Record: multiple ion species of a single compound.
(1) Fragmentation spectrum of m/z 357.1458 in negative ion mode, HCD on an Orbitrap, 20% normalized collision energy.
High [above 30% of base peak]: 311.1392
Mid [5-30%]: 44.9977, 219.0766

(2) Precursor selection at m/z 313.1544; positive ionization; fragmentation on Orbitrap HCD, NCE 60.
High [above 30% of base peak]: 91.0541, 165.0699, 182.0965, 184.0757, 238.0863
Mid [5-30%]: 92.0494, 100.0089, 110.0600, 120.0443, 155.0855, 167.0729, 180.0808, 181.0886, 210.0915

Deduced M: 312.1476 from 357.1458 as [M+HCOO]-, 312.1471 from 313.1544 as [M+H]+.
Q: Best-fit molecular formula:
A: C18H20N2O3
Q: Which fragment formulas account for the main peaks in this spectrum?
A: from the [M+H]+ precursor, 238.0863 C15H12NO2+; 182.0965 C13H12N+; 181.0886 C13H11N+; 180.0808 C13H10N+; 91.0541 C7H7+
Q: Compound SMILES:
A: c1ccccc1CC(=O)Nc1cccc(C(=O)NCCOC)c1
